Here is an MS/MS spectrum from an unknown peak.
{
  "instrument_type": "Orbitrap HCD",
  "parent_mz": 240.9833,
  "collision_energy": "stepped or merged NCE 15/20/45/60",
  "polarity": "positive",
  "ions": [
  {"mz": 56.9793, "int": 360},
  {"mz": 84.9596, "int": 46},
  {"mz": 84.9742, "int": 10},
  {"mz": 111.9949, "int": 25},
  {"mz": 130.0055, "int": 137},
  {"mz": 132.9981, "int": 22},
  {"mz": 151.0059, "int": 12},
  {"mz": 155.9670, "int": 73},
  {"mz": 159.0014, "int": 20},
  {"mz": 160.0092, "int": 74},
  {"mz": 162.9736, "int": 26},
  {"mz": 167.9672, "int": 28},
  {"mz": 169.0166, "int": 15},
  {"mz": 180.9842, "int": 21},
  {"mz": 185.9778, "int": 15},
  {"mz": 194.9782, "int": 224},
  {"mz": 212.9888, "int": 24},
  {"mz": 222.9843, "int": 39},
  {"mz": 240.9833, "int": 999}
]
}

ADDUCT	[M+H]+
NEUTRAL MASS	239.9760
PRECURSOR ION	C9H6ClN2O2S+
FRAGMENTS	194.9782 C8H4ClN2S+; 160.0092 C8H4N2S+
NEUTRAL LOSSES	CH2O2 (formic acid (or H2O + CO)) to 194.9782
FORMULA	C9H5ClN2O2S
RDBE	8
GROUPS	carboxylic acid; pyridine; thiazole; aryl chloride
SMILES	O=C(O)c1csc(-c2ncccc2Cl)n1
